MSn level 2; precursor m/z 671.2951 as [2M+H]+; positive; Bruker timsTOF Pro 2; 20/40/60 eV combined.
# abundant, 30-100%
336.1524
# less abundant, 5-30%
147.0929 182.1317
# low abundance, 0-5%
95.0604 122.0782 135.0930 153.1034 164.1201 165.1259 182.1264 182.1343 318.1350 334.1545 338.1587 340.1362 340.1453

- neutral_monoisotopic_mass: 335.1445
- Which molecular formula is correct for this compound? C17H19F2N3O2
- Product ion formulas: 336.1524 C17H20F2N3O2+
- RDBE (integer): 9
- Proposed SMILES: Cn1cc(C2CN(C(=O)Cc3cc(F)ccc3F)CC2CO)cn1
